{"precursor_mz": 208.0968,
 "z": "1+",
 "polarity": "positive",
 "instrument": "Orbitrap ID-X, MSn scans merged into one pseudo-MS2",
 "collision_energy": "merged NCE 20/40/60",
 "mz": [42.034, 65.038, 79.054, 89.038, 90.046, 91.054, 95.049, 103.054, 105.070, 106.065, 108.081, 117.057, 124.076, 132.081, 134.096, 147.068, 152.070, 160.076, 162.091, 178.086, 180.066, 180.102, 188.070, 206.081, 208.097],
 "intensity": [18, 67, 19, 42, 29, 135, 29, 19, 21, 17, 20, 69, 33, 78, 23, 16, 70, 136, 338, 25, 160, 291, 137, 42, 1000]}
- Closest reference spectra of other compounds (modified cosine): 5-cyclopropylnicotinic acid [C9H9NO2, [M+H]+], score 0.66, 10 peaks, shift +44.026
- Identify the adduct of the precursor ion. [M+H]+
- Formula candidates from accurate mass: C11H13NO3 (-0.1 ppm), C6H14ClN5O (+4.0 ppm), C5H14N5O2P (+4.9 ppm); 4 CHNOPSFCl formulas within 5 ppm
- Assigned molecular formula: C11H13NO3
- Give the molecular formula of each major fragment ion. 180.102 C10H14NO2+; 180.066 C9H10NO3+; 162.091 C10H12NO+; 160.076 C10H10NO+; 132.081 C9H10N+
- Report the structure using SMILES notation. Cn1cc(C(=O)O)c2c(c1=O)CCCC2
